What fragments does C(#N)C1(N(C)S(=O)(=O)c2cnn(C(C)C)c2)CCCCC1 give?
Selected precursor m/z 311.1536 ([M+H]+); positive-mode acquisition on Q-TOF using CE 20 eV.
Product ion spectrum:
| m/z | rel. int. | ion |
|---|---|---|
| 112.113 | 2 | C7H14N+ |
| 173.039 | 8 |  |
| 242.097 | 68 | C10H16N3O2S+ |
| 269.109 | 5 | C11H17N4O2S+ |
| 284.144 | 100 | C13H22N3O2S+ |
| 311.155 | 40 | C14H23N4O2S+ |
Ion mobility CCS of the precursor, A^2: 172.8
